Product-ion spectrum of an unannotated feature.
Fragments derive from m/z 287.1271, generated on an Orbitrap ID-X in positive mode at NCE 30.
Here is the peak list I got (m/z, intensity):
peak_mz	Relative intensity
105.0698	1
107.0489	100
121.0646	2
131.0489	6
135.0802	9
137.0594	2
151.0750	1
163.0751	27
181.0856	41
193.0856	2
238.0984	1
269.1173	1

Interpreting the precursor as [M+H]+ gives M = 287.1271 - 1.0073, i.e. 286.1198 Da.
Mass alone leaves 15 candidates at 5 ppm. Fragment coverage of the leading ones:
C11H19N4O3P +1.2 ppm, 99%
C17H18O4 -2.4 ppm, 100%
C10H15FN6O3 +3.0 ppm, 99%
Fragment-based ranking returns C17H18O4; error = -2.4 ppm, RDBE = 9.
Consistent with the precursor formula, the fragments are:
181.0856 C10H13O3+, loss of C7H6O
163.0751 C10H11O2+, loss of C7H8O2
135.0802 C9H11O+, loss of C8H8O3
131.0489 C9H7O+, loss of C8H12O3
107.0489 C7H7O+, loss of C10H12O3; hydroxybenzyl
Which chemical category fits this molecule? Phenylpropanoids and polyketides > Linear 1,3-diarylpropanoids
Conclusion: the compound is c1(O)ccc(CCC(=O)c2c(OC)cccc2OC)cc1, formula C17H18O4.
